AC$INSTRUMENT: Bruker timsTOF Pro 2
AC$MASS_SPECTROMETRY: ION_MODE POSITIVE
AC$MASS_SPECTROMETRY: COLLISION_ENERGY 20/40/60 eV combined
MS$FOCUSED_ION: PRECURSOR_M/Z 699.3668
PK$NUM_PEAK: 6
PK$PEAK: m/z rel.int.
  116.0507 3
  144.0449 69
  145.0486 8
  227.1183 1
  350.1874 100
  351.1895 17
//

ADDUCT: [2M+H]+
FORMULA: C21H23N3O2
FRAGMENTS: 350.1874 C21H24N3O2+, 144.0449 C9H6NO+, 116.0507 C8H6N+
SMILES: COc1cccc(NC2CCN(C(=O)c3ccc4cc[nH]c4c3)CC2)c1
